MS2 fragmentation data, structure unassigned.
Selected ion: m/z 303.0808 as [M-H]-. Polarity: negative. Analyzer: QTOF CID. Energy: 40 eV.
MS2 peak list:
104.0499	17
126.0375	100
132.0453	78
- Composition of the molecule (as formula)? C15H16N2O3S
- Give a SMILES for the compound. CC(C)c1ncc(C(=O)Nc2ccc(CC(=O)O)cc2)s1
